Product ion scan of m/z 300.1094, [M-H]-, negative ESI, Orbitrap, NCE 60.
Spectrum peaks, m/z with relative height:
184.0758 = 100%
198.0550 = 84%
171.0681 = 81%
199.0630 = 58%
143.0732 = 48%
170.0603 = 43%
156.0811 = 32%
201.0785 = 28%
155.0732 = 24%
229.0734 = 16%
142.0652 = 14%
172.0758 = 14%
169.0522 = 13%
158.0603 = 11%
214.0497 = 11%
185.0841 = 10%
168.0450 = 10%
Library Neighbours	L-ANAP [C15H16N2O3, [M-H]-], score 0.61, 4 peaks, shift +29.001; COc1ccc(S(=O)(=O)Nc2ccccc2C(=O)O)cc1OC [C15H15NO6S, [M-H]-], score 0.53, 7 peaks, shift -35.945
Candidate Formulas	C9H16ClN9O (+0.1 ppm), C14H15N5O3 (-2.7 ppm), C13H23Cl2F2N (-2.9 ppm); 16 CHNOPSFCl formulas within 5 ppm
Formula	C14H15N5O3
Fragments	198.0550 C12H8NO2-, 184.0758 C12H10NO-, 143.0732 C10H9N-
Smiles	COC(=O)C1=C(C)Nc2nnnn2C1c1cccc(OC)c1
Name	methyl 7-(3-methoxyphenyl)-5-methyl-4,7-dihydrotetrazolo[1,5-a]pyrimidine-6-carboxylate
